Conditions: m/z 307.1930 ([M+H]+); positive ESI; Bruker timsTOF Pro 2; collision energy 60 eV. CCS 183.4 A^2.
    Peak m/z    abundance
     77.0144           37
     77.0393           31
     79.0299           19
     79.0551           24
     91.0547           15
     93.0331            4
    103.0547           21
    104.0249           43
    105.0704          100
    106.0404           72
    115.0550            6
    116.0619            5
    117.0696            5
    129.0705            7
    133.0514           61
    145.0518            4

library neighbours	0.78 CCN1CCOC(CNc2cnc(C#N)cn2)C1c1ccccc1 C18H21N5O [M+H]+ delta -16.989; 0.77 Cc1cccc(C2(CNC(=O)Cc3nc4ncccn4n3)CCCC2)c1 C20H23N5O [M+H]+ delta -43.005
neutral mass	306.1844
formula	C19H22N4
fragments	133.0514 C6H5N4+, 106.0404 C5H4N3+, 105.0704 C8H9+, 104.0249 C5H2N3+, 77.0144 C4HN2+
name	5-{4-[2-(4-methylphenyl)ethyl]piperidin-1-yl}pyrazine-2-carbonitrile
smiles	Cc1ccc(CCC2CCN(c3cnc(C#N)cn3)CC2)cc1
